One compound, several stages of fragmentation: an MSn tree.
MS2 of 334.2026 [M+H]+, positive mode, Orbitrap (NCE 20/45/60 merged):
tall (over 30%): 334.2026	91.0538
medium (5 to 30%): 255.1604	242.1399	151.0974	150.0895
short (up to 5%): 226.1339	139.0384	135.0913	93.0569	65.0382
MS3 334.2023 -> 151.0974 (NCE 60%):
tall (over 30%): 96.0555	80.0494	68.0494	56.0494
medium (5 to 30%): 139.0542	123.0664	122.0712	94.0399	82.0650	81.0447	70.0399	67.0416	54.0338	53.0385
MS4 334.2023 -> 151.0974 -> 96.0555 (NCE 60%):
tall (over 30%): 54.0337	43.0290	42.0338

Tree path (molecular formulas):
C20H24N5+ -(C13H13N)-> C7H11N4+ -(C3H5N)-> C4H6N3+
Which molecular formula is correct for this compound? C20H23N5. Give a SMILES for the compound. c1ccc(Cn2cnnc2C2CCCN(Cc3ccccn3)C2)cc1.
